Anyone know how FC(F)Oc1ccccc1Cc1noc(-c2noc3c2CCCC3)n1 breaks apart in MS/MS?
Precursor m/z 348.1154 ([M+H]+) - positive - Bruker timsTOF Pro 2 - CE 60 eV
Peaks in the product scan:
m/z 77.0391 | 399 [C6H5+] / 83.0296 | 267 / 103.0419 | 316 [C7H5N+] / 109.0452 | 1000 [C7H6F+] / 129.0456 | 262 / 131.0616 | 214 / 132.0451 | 193 / 150.0557 | 404.
Ion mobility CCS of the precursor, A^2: 176.7
